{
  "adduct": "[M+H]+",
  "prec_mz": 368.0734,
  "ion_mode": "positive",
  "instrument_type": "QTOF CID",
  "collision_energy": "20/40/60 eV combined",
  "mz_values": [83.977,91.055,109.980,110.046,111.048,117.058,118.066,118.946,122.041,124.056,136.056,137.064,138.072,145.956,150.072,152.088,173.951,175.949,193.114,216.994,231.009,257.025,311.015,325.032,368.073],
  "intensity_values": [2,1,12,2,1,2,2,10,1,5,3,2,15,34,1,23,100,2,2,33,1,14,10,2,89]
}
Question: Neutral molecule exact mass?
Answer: 367.0654
Question: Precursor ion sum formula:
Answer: C17H17Cl2FN3O+
Question: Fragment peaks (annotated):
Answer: 311.015 C14H10Cl2FN2O+, 257.025 C11H11Cl2N2O+, 216.994 C8H7Cl2N2O+, 173.951 C6H2Cl2NO+, 152.088 C9H11FN+, 138.072 C8H9FN+, 124.056 C7H7FN+
Question: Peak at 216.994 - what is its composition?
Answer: C8H7Cl2N2O+
Question: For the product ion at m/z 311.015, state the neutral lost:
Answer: C3H7N
Question: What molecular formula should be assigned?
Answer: C17H16Cl2FN3O
Question: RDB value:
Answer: 10
Question: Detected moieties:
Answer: amide; aniline nitrogen; benzene ring; pyridine; piperazine; aryl fluoride; aryl chloride
Question: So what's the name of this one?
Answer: 1-(3,5-dichloropyridine-4-carbonyl)-4-(2-fluorophenyl)-2-methylpiperazine
Question: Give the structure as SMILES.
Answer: CC1CN(c2ccccc2F)CCN1C(=O)c1c(Cl)cncc1Cl
